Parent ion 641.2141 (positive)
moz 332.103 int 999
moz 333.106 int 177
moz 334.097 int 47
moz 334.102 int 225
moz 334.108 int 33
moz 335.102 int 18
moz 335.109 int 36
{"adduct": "[2M+Na]+", "formula": "C16H20ClNO3", "instrument": "Bruker timsTOF Pro 2", "collision_energy": "20 eV", "ccs": "254.3"}
